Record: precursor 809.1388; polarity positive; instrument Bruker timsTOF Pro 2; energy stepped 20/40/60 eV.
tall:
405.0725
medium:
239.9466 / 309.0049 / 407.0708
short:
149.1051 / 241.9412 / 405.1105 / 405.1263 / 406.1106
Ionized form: [2M+H]+
Empirical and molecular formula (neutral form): C18H18BrFN4O
What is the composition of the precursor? C36H37Br2F2N8O2+
